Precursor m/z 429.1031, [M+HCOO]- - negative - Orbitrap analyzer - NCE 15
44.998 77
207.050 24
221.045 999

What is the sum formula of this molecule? C17H20O10. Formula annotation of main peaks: 221.045 C11H9O5-, 44.998 CHO2-. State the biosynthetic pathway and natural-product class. Shikimates and Phenylpropanoids; Coumarins. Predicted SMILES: COc1cc2ccc(=O)oc2c(OC)c1OC1OC(CO)C(O)C(O)C1O. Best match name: Calycanthoside. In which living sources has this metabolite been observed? Eleutherococcus senticosus, Salsola laricifolia, Artemisia minor.
